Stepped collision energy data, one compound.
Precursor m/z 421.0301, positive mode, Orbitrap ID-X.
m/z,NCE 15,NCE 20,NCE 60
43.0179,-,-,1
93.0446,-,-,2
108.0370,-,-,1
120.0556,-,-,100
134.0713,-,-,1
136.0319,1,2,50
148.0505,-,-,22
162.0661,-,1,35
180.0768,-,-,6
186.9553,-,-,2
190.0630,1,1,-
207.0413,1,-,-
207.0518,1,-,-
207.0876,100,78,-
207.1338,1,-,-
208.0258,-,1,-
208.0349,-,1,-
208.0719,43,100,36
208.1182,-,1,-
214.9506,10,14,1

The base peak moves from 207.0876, C9H11N4O2+, at the lowest energy to 120.0556, C6H6N3+, at the highest.
Adduct	[M+H]+
Fragments	214.9506 C8H5BrFO+; 207.0876 C9H11N4O2+; 162.0661 C8H8N3O+; 148.0505 C7H6N3O+; 136.0319 C8H5FO+; 120.0556 C6H6N3+
Formula	C17H14BrFN4O3
Smiles	c1(F)cc2c(cc1Br)C(NC(=O)c1nc(-c3cnn(C)c3)oc1C)CO2
